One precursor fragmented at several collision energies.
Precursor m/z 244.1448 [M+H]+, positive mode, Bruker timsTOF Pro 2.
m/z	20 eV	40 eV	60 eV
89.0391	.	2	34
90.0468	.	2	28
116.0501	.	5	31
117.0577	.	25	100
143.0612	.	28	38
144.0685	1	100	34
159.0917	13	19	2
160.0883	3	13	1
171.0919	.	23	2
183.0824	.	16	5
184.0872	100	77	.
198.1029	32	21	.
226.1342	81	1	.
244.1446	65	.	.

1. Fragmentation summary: 226.1342 C14H16N3+, 198.1029 C12H12N3+, 184.0872 C11H10N3+, 160.0883 C9H10N3+, 144.0685 C9H8N2+, 143.0612 C9H7N2+
2. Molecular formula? C14H17N3O
3. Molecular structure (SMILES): Cc1ccc2ncnc(NC3(C(C)O)CC3)c2c1
